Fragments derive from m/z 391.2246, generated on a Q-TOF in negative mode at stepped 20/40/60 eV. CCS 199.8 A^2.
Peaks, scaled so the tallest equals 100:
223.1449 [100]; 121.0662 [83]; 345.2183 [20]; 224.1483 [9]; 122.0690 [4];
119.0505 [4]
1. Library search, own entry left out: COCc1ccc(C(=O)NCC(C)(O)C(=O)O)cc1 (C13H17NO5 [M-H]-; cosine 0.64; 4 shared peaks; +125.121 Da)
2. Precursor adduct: [M+HCOO]-
3. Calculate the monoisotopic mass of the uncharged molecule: 346.2256
4. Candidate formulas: C20H30N2O3 (+2.2 ppm), C10H28F2N8O3 (+3.3 ppm), C17H31F5O (-9.0 ppm); 20 CHNOPSFCl formulas within 10 ppm
5. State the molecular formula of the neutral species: C20H30N2O3
6. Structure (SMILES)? c1c(OCCC(=O)NC2(C(N)=O)CCC(C)(C)CC2)ccc(C)c1C
